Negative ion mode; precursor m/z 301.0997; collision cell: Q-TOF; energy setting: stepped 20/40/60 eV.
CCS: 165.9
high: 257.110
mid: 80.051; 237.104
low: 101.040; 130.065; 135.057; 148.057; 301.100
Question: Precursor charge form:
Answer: [M-H]-
Question: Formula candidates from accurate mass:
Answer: C16H15FN2O3 (+1.0 ppm), C11H18F4N2OS (-2.1 ppm), C13H16F2N2O4 (-2.8 ppm), C16H15F5 (-8.0 ppm); 51 CHNOPSFCl formulas within 10 ppm
Question: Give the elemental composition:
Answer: C16H15FN2O3
Question: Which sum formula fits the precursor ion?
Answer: C16H14FN2O3-
Question: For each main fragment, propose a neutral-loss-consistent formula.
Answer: 257.110 C15H14FN2O-, 237.104 C15H13N2O-
Question: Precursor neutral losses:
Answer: CO2 (carbon dioxide) to 257.110
Question: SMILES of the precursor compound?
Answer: Cc1[nH]ccc1C(=O)N1CCc2cc(F)c(C(=O)O)cc2C1
